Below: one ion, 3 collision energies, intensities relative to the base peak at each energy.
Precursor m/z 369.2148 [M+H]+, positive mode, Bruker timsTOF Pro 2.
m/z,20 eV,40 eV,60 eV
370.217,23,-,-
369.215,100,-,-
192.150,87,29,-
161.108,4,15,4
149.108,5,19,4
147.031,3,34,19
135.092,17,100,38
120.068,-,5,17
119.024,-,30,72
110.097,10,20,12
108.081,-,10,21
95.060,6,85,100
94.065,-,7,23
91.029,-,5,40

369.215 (C18H25N8O+) rules the low-energy spectrum, and 95.060 (C5H7N2+) rules the high-energy one.
fragments: 192.150 C11H18N3+, 161.108 C10H13N2+, 149.108 C9H13N2+, 147.031 C6H3N4O+, 135.092 C8H11N2+, 120.068 C7H8N2+, 110.097 C7H12N+, 108.081 C7H10N+
formula: C18H24N8O
smiles: CN(CC1CCCN(C)C1c1cnn(C)c1)C(=O)c1cnc2[nH]nnc2c1
